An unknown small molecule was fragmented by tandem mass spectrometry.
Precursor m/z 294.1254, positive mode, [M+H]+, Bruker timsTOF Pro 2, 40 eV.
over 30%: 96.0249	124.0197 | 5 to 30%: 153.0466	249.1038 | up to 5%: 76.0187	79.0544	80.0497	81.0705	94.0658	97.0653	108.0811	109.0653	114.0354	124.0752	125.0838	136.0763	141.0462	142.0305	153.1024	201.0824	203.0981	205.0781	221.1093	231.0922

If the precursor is [M+H]+, then M = 294.1254 - 1.0073 = 293.1181 Da.
Accurate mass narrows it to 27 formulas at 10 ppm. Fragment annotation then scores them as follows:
C14H16FN3O3 +1.9 ppm, 100%
C8H17FN7O2P +5.4 ppm, 100%
C12H13F2N7 -6.6 ppm, 94%
Tied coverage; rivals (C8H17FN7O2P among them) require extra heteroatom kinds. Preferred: C14H16FN3O3, +1.9 ppm, RDBE 8.
Explained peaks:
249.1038 C13H14FN2O2+, loss of formamide (or NH3 + CO) (CH3NO)
153.0466 C7H6FN2O+, loss of C7H11NO2
124.0197 C6H3FNO+, loss of C8H14N2O2
96.0249 C5H3FN+, loss of C9H14N2O3
81.0705 C6H9+, loss of C8H8FN3O3
ID: NC(=O)C12CCOCC1CN(C(=O)c1ccc(F)cn1)C2  FORMULA: C14H16FN3O3
